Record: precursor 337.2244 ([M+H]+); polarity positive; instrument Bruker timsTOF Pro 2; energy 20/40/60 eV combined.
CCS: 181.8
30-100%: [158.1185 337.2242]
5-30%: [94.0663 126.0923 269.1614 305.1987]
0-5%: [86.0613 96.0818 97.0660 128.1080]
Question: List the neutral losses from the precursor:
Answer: CH4O (methanol) to 305.1987
Question: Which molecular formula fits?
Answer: C17H28N4O3
Question: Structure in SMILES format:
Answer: N(C(=O)CN1CC(OC)CC1COC)c1ccnn1C1CCCC1
